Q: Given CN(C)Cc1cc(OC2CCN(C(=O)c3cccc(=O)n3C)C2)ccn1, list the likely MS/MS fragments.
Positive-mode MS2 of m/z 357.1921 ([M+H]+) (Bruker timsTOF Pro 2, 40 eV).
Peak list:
mz: [357.192,205.099,153.103,151.088,136.040,108.045,96.045]
intensity: [28,46,999,44,213,406,84]
CCS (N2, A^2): 174.1
